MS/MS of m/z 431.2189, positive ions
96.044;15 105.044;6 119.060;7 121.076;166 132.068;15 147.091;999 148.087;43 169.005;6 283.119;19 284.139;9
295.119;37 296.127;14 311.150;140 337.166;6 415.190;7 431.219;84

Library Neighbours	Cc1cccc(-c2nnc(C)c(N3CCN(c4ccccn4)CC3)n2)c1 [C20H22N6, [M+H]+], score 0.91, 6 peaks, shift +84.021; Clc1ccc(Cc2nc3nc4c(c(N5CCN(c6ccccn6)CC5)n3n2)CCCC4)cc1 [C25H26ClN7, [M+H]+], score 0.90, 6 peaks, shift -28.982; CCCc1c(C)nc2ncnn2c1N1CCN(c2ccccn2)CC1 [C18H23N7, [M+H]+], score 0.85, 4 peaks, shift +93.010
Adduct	[M+H]+
Candidate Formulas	C24H26N6O2 (-0.2 ppm), C13H31FN8O5S (-1.4 ppm), C29H28F2O (+1.9 ppm), C23H39ClOS2 (-3.4 ppm); 66 CHNOPSFCl formulas within 5 ppm
Formula	C24H26N6O2
Smiles	COc1ccc(-c2cc3nc(C)cc(N4CCN(c5ccccn5)CC4)n3n2)cc1OC
Instrument	Orbitrap ID-X
Collision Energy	NCE 45%
